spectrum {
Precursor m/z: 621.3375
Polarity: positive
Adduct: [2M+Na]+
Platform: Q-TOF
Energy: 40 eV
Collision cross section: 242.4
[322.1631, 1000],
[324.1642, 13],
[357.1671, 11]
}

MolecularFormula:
C16H21N5O
Give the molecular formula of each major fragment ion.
322.1631 C16H21N5NaO+
